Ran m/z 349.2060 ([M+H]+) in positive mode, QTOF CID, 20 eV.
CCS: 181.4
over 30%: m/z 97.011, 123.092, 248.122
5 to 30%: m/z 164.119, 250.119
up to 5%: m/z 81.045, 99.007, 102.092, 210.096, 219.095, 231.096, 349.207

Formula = C18H28N4OS
Groups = secondary amine, tertiary amine, morpholine, thiophene, pyrazole
Smiles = CCCn1cc(CNCC(c2cccs2)N2CCOC(C)C2)cn1
